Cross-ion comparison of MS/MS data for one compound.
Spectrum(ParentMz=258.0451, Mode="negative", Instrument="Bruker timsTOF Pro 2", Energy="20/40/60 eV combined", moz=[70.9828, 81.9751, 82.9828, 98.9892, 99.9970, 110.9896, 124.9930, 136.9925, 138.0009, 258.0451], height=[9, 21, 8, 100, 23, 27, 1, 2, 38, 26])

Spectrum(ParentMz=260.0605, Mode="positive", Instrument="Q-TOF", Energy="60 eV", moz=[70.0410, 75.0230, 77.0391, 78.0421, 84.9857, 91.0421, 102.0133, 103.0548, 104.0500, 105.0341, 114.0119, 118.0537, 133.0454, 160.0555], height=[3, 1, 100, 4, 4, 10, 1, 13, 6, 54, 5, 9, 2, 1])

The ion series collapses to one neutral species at 259.0524 from 258.0451 as [M-H]-, 259.0532 from 260.0605 as [M+H]+.
formula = C11H9N5OS
fragments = from the [M+H]+ precursor, 118.0537 C7H6N2+; 114.0119 C3H4N3S+; 84.9857 C2HN2S+; 77.0391 C6H5+; 70.0410 C2H4N3+
smiles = c1ccc(-c2nnc(CSc3nnc[nH]3)o2)cc1
